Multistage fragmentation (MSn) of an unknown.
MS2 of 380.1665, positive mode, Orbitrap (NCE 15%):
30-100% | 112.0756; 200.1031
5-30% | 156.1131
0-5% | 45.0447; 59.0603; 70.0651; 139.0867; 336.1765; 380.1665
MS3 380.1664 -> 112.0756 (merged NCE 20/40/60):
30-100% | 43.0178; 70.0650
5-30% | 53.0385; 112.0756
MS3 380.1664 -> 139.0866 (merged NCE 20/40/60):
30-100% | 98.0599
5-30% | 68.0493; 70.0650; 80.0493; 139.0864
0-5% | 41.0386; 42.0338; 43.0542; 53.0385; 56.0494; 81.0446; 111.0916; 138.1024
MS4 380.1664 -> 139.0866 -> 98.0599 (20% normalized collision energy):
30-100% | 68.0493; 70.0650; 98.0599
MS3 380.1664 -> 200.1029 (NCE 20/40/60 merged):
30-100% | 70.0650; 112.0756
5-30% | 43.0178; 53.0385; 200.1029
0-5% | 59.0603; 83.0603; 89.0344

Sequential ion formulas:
C14H26N3O9+ -(C8H16N2O8)-> C6H10NO+
C14H26N3O9+ -(C7H15NO8)-> C7H11N2O+ -(C2H3N)-> C5H8NO+
C14H26N3O9+ -(C6H12O6)-> C8H14N3O3+
Adduct: [M+H]+
Formula: C14H25N3O9
Class: Carbohydrates and carbohydrate conjugates
Smiles: C(=O)(O)C(N)=NC1CC(N)C(OC2C(O)C(O)C(O)C(O)C2O)OC1C
Name: Kasuminl
